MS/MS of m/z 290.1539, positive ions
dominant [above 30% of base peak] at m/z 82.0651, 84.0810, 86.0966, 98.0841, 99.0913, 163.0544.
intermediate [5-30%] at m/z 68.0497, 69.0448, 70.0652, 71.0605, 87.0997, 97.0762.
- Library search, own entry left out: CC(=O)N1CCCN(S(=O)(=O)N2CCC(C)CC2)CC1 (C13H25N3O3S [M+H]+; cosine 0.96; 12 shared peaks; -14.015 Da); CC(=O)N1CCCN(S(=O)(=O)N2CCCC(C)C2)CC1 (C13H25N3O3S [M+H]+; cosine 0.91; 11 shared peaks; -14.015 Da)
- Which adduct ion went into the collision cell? [M+H]+
- Exact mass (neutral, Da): 289.1460
- Candidate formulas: C12H21ClFN5 (-1.1 ppm), C12H23N3O3S (+2.1 ppm), C13H16FN7 (+5.2 ppm), C10H20FN7S (-6.5 ppm), C12H23F4NS (-7.3 ppm); 18 CHNOPSFCl formulas within 10 ppm
- Neutral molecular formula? C12H23N3O3S
- Motif-indicating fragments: 84.0810 = tetrahydropyridinium (piperidine type)
- Functional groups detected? amide; sulfonamide; piperidine
- Best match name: 1-[4-(piperidine-1-sulfonyl)-1,4-diazepan-1-yl]ethan-1-one
- Compound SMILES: CC(=O)N1CCCN(S(=O)(=O)N2CCCCC2)CC1
- MS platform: Bruker timsTOF Pro 2
- Energy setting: 60 eV
- CCS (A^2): 161.2
